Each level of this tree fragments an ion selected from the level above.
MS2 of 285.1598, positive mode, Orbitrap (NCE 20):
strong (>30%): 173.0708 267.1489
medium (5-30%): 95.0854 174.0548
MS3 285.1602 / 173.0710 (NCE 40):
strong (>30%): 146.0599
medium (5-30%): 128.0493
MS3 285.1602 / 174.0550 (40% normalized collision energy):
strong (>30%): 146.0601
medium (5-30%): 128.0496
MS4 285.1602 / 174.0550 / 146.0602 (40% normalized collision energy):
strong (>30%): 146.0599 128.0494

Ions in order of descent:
C17H21N2O2+, minus C7H12O gives C10H9N2O+
Adduct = [M+H]+
Formula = C17H20N2O2
Smiles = O=C(NCC1(O)CCCCC1)c1ccc2ccccc2n1
